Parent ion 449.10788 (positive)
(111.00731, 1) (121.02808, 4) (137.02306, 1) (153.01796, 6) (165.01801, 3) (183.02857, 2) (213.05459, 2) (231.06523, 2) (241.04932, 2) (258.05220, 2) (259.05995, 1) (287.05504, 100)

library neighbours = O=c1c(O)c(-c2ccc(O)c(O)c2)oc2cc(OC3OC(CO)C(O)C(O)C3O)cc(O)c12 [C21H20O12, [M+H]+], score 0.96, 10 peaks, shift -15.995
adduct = [M+H]+
formula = C21H20O11
fragments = 287.05504 C15H11O6+, 165.01801 C8H5O4+, 153.01796 C7H5O4+
diagnostic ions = 153.01796 = flavonoid A-ring RDA ion (1,3A+)
class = Flavonoids / Flavonoid glycosides
np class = Shikimates and Phenylpropanoids; Flavonoids
smiles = O=c1c(O)c(-c2ccc(O)cc2)oc2cc(OC3OC(CO)C(O)C(O)C3O)cc(O)c12
reported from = Sedum sarmentosum, Maclura pomifera, Maclura cochinchinensis, Wisteria floribunda and 28 more
instrument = Orbitrap ID-X
collision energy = NCE 60
